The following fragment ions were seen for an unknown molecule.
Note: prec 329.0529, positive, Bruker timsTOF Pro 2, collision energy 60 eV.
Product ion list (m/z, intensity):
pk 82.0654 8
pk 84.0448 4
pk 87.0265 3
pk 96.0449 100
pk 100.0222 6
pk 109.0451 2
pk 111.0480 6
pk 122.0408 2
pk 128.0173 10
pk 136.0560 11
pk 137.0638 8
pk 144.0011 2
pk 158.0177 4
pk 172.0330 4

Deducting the [M+H]+ adduct from the precursor gives 329.0529 - 1.0073 = 328.0456 Da.
Mass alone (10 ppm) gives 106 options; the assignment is C14H14ClFN2O2S, error +2.3 ppm, RDBE 8.
Explaining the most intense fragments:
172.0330 C8H8ClFN+, loss of C6H7NO2S
158.0177 C7H6ClFN+, loss of C7H9NO2S
136.0560 C8H7FN+, loss of C6H8ClNO2S
96.0449 C5H6NO+, loss of C9H9ClFNOS
84.0448 C4H6NO+, loss of C10H9ClFNOS
Assign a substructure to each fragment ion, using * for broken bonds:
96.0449 *Cc1cc(C)no1
84.0448 *c1cc(C)no1
This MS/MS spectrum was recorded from Cc1cc(CSC(C)C(=O)Nc2ccc(F)cc2Cl)on1, which has the formula C14H14ClFN2O2S.
